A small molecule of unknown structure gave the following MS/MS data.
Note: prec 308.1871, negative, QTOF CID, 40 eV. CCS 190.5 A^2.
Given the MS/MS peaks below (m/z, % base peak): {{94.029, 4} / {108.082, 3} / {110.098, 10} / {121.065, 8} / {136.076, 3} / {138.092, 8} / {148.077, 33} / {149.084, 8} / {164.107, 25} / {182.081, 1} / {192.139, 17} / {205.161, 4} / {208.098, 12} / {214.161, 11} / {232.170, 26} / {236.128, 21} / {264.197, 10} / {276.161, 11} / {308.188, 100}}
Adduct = [M-H]-
Formula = C17H27NO4
Groups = carboxylic acid; amide; methoxy
Smiles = COC1(C)CC(NC(=O)C23CCC(C(=O)O)(CC2)C3)C1(C)C
